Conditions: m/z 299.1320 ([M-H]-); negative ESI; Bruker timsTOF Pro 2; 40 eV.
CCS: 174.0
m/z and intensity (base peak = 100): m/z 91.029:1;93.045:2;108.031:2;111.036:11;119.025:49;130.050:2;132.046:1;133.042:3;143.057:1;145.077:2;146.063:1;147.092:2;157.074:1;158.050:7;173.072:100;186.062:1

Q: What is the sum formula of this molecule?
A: C16H17FN4O
Q: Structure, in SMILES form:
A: CC1CN(c2ccccn2)CC1C(=O)Nc1ccncc1F
Q: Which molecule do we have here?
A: (3S,4S)-N-(3-fluoropyridin-4-yl)-4-methyl-1-(pyridin-2-yl)pyrrolidine-3-carboxamide
